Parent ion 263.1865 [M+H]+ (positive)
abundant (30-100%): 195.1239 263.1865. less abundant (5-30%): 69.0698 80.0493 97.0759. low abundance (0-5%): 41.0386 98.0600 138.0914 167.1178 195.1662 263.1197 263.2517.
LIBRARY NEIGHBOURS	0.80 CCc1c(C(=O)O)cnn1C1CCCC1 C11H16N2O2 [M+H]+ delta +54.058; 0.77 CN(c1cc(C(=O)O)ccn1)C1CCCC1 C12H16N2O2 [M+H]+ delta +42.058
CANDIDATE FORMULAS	C14H22N4O (-0.5 ppm), C14H30S2 (+1.3 ppm), C13H26O5 (+4.6 ppm), C11H23FN4O2 (-4.9 ppm)
FORMULA	C14H22N4O
FRAGMENTS	195.1239 C9H15N4O+, 80.0493 C5H6N+, 69.0698 C5H9+
RDBE	6
SMILES	CC1CC(n2nnc3c2CN(C(=O)C(C)C)CC3)C1
INSTRUMENT	Orbitrap ID-X
COLLISION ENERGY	NCE 20%
